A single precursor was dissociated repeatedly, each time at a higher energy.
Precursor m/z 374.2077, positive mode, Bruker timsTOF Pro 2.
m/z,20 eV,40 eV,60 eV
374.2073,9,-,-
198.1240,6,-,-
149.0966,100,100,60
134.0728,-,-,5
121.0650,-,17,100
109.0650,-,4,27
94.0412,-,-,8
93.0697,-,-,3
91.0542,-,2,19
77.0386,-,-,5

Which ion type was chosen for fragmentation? [M+H]+
Determine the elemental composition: C20H27N3O4
SMILES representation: COc1ccc(C(C)(C)C(=O)N2CCOC(c3noc(C(C)C)n3)C2)cc1
